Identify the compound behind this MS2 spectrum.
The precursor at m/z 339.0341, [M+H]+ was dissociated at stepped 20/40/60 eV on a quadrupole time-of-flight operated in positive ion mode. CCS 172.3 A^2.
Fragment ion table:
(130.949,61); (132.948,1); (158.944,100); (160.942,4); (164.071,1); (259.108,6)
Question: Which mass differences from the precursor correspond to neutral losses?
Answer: BrH (hydrogen bromide) to 259.108
Question: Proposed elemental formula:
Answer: C14H15BrN2O3
Question: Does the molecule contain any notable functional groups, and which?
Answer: amide, tertiary amine, piperazine, furan, aryl bromide
Question: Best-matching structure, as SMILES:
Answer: O=C(c1ccoc1)N1CCN(Cc2ccc(Br)o2)CC1
Question: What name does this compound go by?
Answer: 1-[(5-bromofuran-2-yl)methyl]-4-(furan-3-carbonyl)piperazine
